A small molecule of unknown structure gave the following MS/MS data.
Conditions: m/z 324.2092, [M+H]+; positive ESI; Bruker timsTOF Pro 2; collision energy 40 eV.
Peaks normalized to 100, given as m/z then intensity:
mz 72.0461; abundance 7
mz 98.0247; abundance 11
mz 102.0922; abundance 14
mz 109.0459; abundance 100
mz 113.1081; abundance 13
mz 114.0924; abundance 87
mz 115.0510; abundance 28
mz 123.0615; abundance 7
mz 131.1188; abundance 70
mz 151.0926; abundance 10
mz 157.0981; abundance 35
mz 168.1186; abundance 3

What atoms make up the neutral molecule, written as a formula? C17H26FN3O2. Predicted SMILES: CC(C)NC(=O)CCNC(=O)NCC(C)(C)c1ccccc1F.
